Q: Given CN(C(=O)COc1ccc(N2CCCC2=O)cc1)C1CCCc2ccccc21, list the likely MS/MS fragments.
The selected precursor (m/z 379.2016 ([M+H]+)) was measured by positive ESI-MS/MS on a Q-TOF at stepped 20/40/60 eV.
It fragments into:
```
	91.055;120
	116.062;31
	122.061;156
	129.070;29
	131.086;631
	160.077;31
	162.092;55
	176.071;121
	177.079;210
	190.087;156
	218.082;67
	249.125;1000
```
